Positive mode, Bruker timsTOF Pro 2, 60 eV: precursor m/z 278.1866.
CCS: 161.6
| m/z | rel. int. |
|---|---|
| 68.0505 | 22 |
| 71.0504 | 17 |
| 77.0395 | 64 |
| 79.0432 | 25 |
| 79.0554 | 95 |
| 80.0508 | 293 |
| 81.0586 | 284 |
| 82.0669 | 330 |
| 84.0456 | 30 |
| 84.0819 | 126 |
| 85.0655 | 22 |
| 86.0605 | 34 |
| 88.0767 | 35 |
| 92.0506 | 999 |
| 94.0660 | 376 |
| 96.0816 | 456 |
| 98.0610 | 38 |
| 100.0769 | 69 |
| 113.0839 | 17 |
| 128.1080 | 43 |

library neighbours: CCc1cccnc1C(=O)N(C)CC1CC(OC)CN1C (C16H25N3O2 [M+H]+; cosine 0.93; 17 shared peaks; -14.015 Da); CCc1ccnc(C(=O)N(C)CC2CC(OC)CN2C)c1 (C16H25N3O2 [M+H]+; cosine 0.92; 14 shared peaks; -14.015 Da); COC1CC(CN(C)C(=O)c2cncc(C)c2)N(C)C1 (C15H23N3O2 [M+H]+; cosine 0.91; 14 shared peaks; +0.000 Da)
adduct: [M+H]+
candidate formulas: C15H23N3O2 (+1.1 ppm), C12H24FN3O3 (-3.1 ppm), C13H28NO3P (-4.9 ppm), C14H28ClNO2 (-5.5 ppm), C8H20FN9O (+6.6 ppm); 8 CHNOPSFCl formulas within 10 ppm
formula: C15H23N3O2
groups: amide, methoxy, tertiary amine, pyridine, pyrrolidine
smiles: COC1CC(CN(C)C(=O)c2ncccc2C)N(C)C1
